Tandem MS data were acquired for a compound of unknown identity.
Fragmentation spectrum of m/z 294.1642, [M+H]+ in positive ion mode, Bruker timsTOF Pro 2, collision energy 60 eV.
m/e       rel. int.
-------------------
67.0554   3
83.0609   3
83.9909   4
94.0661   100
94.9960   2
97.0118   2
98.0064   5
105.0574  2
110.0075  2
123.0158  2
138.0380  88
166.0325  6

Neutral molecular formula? C15H23N3OS
Proposed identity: rac-(3R,5S)-1-[2-(cyclopropylmethyl)-1,3-thiazole-5-carbonyl]-3-ethyl-5-methylpiperazine
Connectivity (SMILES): s1c(C(=O)N2CC(C)NC(CC)C2)cnc1CC1CC1
